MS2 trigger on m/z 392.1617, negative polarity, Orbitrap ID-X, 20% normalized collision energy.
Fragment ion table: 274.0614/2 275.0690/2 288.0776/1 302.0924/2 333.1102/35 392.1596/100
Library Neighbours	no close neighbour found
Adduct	[M-H]-
Formula	C22H23N3O4
Class	Benzodiazines
Smiles	C#Cc1cccc(Nc2ncnc3cc(OCCOC)c(OCCOC)cc23)c1
Name	Erlotinib
